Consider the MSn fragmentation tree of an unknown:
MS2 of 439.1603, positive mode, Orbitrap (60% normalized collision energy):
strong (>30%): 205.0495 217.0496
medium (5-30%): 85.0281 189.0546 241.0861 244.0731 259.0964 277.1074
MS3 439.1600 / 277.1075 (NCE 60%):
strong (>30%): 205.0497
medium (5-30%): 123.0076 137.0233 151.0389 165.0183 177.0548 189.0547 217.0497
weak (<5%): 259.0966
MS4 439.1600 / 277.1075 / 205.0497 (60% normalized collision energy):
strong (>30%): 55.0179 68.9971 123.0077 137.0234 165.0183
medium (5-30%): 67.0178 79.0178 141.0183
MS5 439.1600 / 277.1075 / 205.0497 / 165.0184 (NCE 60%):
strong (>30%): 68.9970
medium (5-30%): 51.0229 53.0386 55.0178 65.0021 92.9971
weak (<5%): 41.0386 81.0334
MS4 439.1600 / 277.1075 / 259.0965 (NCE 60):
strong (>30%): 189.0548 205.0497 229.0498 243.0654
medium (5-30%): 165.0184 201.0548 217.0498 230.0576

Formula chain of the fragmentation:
C21H27O10+, minus C6H10O5 gives C15H17O5+, minus C4H8O gives C11H9O4+, minus C3H4 gives C8H5O4+
C21H27O10+, minus C6H10O5 gives C15H17O5+, minus H2O gives C15H15O4+
{"adduct": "[M+H]+", "formula": "C21H26O10", "class": "Benzopyrans / 1-benzopyrans", "name": "Monnieriside g", "smiles": "Cc1cc(=O)c2c(O)c3c(cc2o1)OC(C(C)(C)OC1OC(CO)C(O)C(O)C1O)C3", "reported_from": "Cnidium monnieri"}
